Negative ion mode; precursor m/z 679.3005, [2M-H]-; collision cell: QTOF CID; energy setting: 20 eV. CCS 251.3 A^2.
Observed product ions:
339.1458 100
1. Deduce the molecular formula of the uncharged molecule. C18H20N4O3
